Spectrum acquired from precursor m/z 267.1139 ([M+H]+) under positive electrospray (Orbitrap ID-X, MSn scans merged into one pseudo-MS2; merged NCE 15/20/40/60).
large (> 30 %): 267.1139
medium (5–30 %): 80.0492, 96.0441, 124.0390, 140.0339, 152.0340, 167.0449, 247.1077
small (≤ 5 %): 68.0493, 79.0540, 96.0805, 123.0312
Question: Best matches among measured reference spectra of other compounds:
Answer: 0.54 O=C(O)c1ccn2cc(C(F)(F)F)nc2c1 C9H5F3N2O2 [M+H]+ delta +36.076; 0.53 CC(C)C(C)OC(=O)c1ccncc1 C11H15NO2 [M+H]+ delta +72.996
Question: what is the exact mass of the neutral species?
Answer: 266.1067
Question: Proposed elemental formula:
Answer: C13H15FN2O3
Question: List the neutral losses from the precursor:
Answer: FH (hydrogen fluoride) to 247.1077
Question: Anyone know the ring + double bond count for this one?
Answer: 7
Question: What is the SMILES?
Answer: C1CCCC(F)C1NC(=O)c1cncc(C(=O)O)c1
